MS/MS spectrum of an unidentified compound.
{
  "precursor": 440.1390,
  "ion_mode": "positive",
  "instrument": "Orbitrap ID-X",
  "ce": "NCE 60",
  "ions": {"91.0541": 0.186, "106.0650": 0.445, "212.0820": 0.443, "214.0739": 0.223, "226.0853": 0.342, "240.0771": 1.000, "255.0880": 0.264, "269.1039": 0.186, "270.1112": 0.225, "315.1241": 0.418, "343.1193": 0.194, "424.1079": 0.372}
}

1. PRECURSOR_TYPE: [M+H]+
2. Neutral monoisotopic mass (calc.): 439.1314
3. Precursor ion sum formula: C21H22N5O4S+
4. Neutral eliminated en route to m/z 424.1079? CH4
5. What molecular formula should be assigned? C21H21N5O4S
6. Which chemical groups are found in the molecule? methoxy, aniline nitrogen, sulfonamide, benzene ring, imidazole
7. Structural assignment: COc1ccc(-c2cnc3ccc(NCc4ccc(S(N)(=O)=O)cc4)nn23)cc1OC
8. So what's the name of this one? IRAK inhibitor 3
